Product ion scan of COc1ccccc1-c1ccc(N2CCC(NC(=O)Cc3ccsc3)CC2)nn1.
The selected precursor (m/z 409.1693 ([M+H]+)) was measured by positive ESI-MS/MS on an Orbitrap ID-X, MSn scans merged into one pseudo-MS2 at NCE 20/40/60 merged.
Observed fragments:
strong (>30%): 198.0660 214.0974 409.1688
medium (5-30%): 97.0104 118.0412 131.0490 158.0599 187.0866 199.0739 252.1130 253.1209 268.1445
